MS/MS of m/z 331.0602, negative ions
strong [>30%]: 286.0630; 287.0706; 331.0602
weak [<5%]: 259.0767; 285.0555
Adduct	[M-H]-
Formula	C20H12O5
Precursor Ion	C20H11O5-
Fragments	287.0706 C19H11O3-; 286.0630 C19H10O3-
Rdbe	15
Class	1-benzopyrans
Groups	lactone, phenol, benzene ring
Smiles	c1ccc2c(c1)C1(OC2=O)c2ccc(O)cc2Oc2cc(O)ccc21
Name	fluorescein
Instrument	Orbitrap ID-X
Collision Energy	NCE 20%
